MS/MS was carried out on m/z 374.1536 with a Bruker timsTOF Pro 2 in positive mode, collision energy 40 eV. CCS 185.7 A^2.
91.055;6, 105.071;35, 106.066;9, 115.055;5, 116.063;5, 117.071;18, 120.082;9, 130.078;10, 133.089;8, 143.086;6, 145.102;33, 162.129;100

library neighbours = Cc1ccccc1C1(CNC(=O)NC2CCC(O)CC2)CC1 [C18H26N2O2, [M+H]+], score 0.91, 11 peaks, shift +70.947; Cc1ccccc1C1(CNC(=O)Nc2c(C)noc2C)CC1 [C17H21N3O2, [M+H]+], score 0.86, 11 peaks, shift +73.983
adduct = [M+H]+
candidate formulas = C19H23N3O3S (+0.8 ppm), C18H28ClNO3S (-4.1 ppm), C20H24NO4P (+5.4 ppm); 86 CHNOPSFCl formulas within 10 ppm
formula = C19H23N3O3S
diagnostic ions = 91.055 = benzyl/tropylium
smiles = c1cc(S(N)(=O)=O)ccc1CNC(=O)NCC1(c2ccccc2C)CC1
